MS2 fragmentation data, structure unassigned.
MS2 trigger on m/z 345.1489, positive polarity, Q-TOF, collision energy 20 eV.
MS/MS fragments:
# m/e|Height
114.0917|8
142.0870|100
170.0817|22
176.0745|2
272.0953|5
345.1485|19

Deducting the [M+H]+ adduct from the precursor gives 345.1489 - 1.0073 = 344.1416 Da.
My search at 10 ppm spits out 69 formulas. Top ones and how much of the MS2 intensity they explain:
C15H24N2O5S +3.0 ppm, 100%
C13H26F2N2O2S2 +3.6 ppm, 100%
C17H21N4O2P +4.1 ppm, 100%
C16H17FN6O2 +5.6 ppm, 100%
Tie-break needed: C15H24N2O5S = C17H21N4O2P on fragment coverage. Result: C15H24N2O5S (+3.0 ppm, RDBE 5).
Peak-by-peak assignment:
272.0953 C12H18NO4S+, loss of C3H7NO
170.0817 C8H12NO3+, loss of C7H13NO2S
142.0870 C7H12NO2+, loss of C8H13NO3S
114.0917 C6H12NO+, loss of C9H13NO4S
Give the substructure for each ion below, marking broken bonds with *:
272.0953 *C1CCC(C(=O)N(C2CC2)C2CCS(=O)(=O)C2)O1
170.0817 *C(=O)C1CCC(C(=O)N(C)C)O1
142.0870 *C1CCC(C(=O)N(C)C)O1
114.0917 *CCC(*)C(=O)N(C)C
Candidate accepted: CN(C)C(=O)C1CCC(C(=O)N(C2CC2)C2CCS(=O)(=O)C2)O1, C15H24N2O5S.
